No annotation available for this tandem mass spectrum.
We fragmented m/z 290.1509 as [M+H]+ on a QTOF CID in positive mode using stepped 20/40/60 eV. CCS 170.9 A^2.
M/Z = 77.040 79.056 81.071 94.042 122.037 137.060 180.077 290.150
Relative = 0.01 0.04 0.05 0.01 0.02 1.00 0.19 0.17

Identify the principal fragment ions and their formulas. 180.077 C8H10N3O2+; 137.060 C8H9O2+; 81.071 C6H9+; 79.056 C6H7+. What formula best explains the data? C15H19N3O3. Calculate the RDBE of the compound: 8. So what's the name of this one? 5-[1-(5-ethyl-4-methylfuran-2-carbonyl)pyrrolidin-3-yl]-3-methyl-1,2,4-oxadiazole. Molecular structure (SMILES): CCc1oc(C(=O)N2CCC(c3nc(C)no3)C2)cc1C.
